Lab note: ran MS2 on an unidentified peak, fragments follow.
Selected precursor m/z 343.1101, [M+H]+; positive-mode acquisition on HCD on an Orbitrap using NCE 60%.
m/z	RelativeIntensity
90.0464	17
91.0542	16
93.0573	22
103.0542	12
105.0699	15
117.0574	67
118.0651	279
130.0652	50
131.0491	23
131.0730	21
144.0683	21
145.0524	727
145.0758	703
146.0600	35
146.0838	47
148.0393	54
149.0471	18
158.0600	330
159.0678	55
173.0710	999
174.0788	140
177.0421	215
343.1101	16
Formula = C18H18N2O3S
Smiles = c1cc(CNS(=O)(=O)c2cc(C)ccc2C)cnc1-c1ccco1
